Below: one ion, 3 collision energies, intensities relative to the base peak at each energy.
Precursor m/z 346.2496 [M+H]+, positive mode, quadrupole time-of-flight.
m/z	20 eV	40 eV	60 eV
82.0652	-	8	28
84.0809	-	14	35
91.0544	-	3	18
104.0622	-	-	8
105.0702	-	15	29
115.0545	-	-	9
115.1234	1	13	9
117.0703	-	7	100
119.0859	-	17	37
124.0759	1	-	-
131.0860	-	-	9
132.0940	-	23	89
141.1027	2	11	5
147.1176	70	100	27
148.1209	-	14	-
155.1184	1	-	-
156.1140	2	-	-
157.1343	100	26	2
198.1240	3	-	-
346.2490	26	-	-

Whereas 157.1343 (C8H17N2O+) is the most intense fragment under gentle conditions, 117.0703 (C9H9+) prevails under harsh ones.
1. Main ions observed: 157.1343 C8H17N2O+; 147.1176 C11H15+; 141.1027 C7H13N2O+; 132.0940 C10H12+; 119.0859 C9H11+; 117.0703 C9H9+; 115.1234 C6H15N2+; 91.0544 C7H7+
2. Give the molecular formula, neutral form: C20H31N3O2
3. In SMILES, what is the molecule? CC(=O)N1CCC(CN(C)C(=O)NCc2ccc(C(C)(C)C)cc2)C1
